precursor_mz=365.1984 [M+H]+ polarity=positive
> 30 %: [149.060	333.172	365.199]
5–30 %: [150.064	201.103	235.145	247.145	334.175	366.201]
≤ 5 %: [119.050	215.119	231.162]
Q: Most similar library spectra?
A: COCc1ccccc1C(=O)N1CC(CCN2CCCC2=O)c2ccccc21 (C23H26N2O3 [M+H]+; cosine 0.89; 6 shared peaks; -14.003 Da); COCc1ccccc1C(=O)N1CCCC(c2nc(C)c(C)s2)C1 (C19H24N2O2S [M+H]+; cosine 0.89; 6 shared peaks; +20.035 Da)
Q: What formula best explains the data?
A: C21H24N4O2
Q: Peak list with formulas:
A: 333.172 C20H21N4O+; 247.145 C14H19N2O2+; 235.145 C13H19N2O2+; 201.103 C12H13N2O+; 149.060 C9H9O2+
Q: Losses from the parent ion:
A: CH4O (methanol) to 333.172
Q: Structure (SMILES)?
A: c1cccc(C(=O)N2CCN(Cc3nc4ccccc4[nH]3)CC2)c1COC
Q: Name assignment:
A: 2-({4-[2-(methoxymethyl)benzoyl]piperazin-1-yl}methyl)-1H-1,3-benzodiazole
Q: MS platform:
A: Bruker timsTOF Pro 2
Q: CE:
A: 20 eV
Q: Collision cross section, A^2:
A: 183.5
